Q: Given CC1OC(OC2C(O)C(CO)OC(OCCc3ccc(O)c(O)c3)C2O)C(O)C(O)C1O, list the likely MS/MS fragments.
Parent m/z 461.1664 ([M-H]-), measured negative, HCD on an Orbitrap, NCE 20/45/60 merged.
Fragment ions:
59.0133 (30), 71.0133 (33), 85.0289 (38), 89.0239 (13), 95.0133 (19), 113.0239 (100), 135.0445 (49), 461.1666 (57)
